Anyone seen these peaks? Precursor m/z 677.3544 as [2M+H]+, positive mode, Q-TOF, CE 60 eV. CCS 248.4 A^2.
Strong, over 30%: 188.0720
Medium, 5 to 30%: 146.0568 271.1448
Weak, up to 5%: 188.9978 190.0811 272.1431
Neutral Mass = 338.1743
Formula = C19H22N4O2
Groups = amide, benzene ring, pyrrolidine, pyrazole
Smiles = CC(=O)N1CCc2cc(C(=O)N3CCCC3Cn3cccn3)ccc21
